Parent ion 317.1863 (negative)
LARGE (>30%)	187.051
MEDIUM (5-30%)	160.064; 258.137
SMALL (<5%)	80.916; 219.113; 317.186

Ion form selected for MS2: [M-H]-
Mass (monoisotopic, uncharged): 318.1943
Deduce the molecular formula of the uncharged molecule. C18H26N2O3
Write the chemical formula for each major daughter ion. 258.137 C15H18N2O2-; 219.113 C12H15N2O2-; 187.051 C10H7N2O2-; 160.064 C9H8N2O-
Total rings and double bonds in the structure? 7
Propose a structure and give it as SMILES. COCCN1C(=O)CCc2cc(NC(=O)CC(C)(C)C)ccc21
Proper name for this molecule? N-[1-(2-METHOXYETHYL)-2-OXO-1,2,3,4-TETRAHYDROQUINOLIN-6-YL]-3,3-DIMETHYLBUTANAMIDE
MS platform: Orbitrap ID-X
CE: NCE 60%
